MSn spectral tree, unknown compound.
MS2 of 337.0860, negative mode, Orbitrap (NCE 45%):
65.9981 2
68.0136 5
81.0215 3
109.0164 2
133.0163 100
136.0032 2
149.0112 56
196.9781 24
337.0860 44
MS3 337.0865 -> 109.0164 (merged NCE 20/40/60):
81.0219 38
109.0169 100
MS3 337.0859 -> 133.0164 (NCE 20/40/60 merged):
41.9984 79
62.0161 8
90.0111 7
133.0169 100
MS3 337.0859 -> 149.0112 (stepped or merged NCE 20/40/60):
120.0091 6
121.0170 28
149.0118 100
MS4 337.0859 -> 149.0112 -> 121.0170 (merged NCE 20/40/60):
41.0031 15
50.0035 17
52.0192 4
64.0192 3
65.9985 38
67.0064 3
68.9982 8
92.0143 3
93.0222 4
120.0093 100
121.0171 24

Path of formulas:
C15H17N2O5S- -(C8H14NO3S)-> C7H3NO2-
- By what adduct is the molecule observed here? [M-H]-
- Neutral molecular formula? C15H18N2O5S
- SMILES: O=c1[nH]c2ccc(S(=O)(=O)N3CCOC4(CCCC4)C3)cc2o1
